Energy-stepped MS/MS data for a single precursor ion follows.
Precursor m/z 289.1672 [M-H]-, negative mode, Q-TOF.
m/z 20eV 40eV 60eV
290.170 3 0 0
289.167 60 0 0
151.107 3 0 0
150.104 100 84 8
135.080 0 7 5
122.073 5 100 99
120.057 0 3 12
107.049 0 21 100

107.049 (C7H7O-) becomes the base peak at high energy, while 150.104 (C8H12N3-) holds that role at low energy.
1. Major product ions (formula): 150.104 C8H12N3-, 122.073 C6H8N3-, 120.057 C6H6N3-, 107.049 C7H7O-
2. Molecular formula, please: C15H22N4O2
3. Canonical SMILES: Cn1nc(C2CCC2)cc1NC(=O)NC1CC2CCC1O2
